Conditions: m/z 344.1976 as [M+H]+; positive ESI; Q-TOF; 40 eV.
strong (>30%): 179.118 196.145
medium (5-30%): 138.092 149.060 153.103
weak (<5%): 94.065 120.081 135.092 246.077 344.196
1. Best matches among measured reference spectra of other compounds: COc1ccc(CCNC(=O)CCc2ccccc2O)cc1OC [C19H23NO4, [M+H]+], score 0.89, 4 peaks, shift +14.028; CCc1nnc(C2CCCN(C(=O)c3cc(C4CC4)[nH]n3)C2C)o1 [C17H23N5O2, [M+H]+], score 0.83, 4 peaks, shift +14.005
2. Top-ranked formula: C19H25N3O3
3. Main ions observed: 196.145 C10H18N3O+, 179.118 C10H15N2O+, 138.092 C8H12NO+
4. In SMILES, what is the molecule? Cc1cc(C)c(O)c(C(=O)NC2CCc3c(nc(C)n3CCO)C2)c1
